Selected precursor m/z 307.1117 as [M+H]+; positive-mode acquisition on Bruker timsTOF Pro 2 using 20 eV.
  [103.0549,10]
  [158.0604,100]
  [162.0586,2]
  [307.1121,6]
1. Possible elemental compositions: C15H18N2O3S (+2.0 ppm), C16H11FN6 (+4.9 ppm), C9H21Cl2FN4O2 (+6.1 ppm), C15H15FN2O4 (+9.3 ppm); 52 CHNOPSFCl formulas within 10 ppm
2. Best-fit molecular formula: C15H18N2O3S
3. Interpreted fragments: 158.0604 C10H8NO+
4. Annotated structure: CN(Cc1ncc(-c2ccccc2)o1)C1CCS(=O)(=O)C1
5. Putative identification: 3-{methyl[(5-phenyl-1,3-oxazol-2-yl)methyl]amino}-1lambda6-thiolane-1,1-dione
